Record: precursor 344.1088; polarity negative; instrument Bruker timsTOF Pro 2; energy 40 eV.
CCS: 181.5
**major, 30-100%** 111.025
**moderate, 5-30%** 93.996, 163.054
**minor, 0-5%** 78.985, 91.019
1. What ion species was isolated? [M-H]-
2. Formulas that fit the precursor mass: C14H20FN3O4S (+0.6 ppm), C25H15NO (+2.1 ppm), C15H21FNO5P (+5.6 ppm), C11H20N7O2PS (+6.9 ppm); 70 CHNOPSFCl formulas within 10 ppm
3. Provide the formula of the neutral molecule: C14H20FN3O4S
4. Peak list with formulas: 163.054 C5H11N2O2S-; 111.025 C6H4FO-; 93.996 CH4NO2S-; 91.019 C6H3O-
5. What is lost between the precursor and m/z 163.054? C9H8FNO2
6. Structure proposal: CS(=O)(=O)N1CCN(C(=O)NCCOc2ccc(F)cc2)CC1
